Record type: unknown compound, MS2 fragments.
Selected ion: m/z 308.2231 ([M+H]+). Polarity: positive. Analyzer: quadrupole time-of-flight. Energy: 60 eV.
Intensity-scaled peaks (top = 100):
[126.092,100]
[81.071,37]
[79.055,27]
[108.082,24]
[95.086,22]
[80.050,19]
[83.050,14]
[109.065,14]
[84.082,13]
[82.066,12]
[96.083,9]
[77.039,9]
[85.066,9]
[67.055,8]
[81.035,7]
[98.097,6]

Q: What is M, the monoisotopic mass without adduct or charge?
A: 307.2147
Q: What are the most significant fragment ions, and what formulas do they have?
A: 126.092 C7H12NO+, 109.065 C7H9O+, 108.082 C7H10N+, 95.086 C7H11+, 83.050 C5H7O+, 81.071 C6H9+, 80.050 C5H6N+, 79.055 C6H7+
Q: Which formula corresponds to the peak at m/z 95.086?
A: C7H11+
Q: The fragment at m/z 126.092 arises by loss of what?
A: C11H18O2
Q: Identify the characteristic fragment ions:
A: 84.082 = tetrahydropyridinium (piperidine type)
Q: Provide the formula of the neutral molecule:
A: C18H29NO3
Q: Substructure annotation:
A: ester, amide, piperidine
Q: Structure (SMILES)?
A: CC(C)OC(=O)CC1CCCN(C(=O)CC2=CCCCC2)C1
